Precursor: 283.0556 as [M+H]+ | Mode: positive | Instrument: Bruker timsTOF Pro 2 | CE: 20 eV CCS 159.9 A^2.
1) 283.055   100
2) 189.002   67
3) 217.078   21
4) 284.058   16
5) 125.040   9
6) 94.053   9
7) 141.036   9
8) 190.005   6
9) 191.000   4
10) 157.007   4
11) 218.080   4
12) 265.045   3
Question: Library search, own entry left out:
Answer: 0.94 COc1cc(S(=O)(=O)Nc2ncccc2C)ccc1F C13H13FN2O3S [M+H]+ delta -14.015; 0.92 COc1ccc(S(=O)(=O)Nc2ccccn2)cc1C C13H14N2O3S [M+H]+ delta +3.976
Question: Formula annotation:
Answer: C12H11FN2O3S
Question: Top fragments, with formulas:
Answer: 265.045 C12H10FN2O2S+; 189.002 C7H6FO3S+; 157.007 C5H5N2O2S+; 125.040 C7H6FO+
Question: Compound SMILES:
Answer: COc1cc(S(=O)(=O)Nc2ccccn2)ccc1F
